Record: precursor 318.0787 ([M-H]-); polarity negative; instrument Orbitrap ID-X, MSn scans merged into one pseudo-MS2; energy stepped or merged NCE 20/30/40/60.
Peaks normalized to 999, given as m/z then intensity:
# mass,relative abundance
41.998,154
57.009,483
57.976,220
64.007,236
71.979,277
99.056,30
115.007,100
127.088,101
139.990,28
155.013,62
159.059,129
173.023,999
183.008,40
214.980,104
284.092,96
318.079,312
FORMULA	C11H18ClN5O2S
SMILES	CCOCCCNC(=S)NNC(=O)c1nn(C)cc1Cl
